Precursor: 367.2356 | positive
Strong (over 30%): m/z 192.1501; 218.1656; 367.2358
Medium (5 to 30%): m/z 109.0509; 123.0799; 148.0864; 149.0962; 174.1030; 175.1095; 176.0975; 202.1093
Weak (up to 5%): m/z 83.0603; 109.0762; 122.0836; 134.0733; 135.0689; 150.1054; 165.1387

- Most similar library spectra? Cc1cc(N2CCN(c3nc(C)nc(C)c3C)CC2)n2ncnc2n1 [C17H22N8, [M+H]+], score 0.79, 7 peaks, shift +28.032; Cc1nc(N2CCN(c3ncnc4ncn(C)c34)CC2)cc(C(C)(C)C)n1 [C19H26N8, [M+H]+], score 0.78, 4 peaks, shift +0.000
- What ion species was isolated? [M+H]+
- Possible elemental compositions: C19H26N8 (+0.8 ppm), C18H30F4N2O (-3.0 ppm), C13H28F2N8O2 (-5.5 ppm); 33 CHNOPSFCl formulas within 10 ppm
- Which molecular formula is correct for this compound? C19H26N8
- Sum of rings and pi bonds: 11
- Structure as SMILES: CCCCc1nc(C)cc(N2CCN(c3cc(C)nc4ncnn34)CC2)n1
- Instrument: Bruker timsTOF Pro 2
- CE: 20/40/60 eV combined
- Collision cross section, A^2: 198.1
